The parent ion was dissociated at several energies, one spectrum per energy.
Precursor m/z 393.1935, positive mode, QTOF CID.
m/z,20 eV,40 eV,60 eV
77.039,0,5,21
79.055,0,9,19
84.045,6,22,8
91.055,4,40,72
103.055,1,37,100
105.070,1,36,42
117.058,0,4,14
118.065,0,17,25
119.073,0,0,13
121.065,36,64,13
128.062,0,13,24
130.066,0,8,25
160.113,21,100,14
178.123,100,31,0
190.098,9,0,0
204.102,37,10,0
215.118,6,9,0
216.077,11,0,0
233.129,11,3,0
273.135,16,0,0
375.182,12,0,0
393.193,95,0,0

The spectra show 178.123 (C11H16NO+) as the strongest signal at low energy, with 103.055 (C8H7+) taking its place at high energy.
Question: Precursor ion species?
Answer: [M+H]+
Question: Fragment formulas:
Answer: 375.182 C22H23N4O2+, 273.135 C14H17N4O2+, 233.129 C13H17N2O2+, 216.077 C11H10N3O2+, 204.102 C12H14NO2+, 178.123 C11H16NO+, 160.113 C11H14N+, 130.066 C9H8N+
Question: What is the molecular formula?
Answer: C22H24N4O3
Question: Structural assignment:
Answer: CC1CN(C(=O)NCc2nc(Cc3ccccc3)no2)CC(c2ccccc2)O1
